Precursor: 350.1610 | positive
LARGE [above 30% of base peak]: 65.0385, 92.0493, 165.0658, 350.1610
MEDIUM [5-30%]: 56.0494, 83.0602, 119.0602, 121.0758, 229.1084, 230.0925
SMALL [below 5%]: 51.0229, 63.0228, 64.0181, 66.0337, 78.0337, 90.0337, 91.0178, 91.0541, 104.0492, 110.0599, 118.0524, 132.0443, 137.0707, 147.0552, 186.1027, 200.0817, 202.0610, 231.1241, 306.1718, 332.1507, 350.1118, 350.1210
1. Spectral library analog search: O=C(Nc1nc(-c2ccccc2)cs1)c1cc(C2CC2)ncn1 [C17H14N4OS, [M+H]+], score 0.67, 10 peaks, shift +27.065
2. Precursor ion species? [M+H]+
3. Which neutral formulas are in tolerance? C19H19N5O2 (-0.4 ppm), C11H21ClFN9O (-1.3 ppm), C16H28FNO2S2 (-2.4 ppm), C14H22F3N5S (-3.1 ppm); 26 CHNOPSFCl formulas within 5 ppm
4. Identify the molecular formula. C19H19N5O2
5. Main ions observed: 230.0925 C12H12N3O2+; 200.0817 C11H10N3O+; 121.0758 C7H9N2+; 119.0602 C7H7N2+; 83.0602 C4H7N2+
6. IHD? 13
7. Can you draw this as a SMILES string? Cc1c(NC(=O)c2cc3c(nn2)CCC3)c(=O)n(-c2ccccc2)n1C
8. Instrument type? Orbitrap ID-X, MSn scans merged into one pseudo-MS2
9. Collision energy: stepped or merged NCE 20/40/45/60
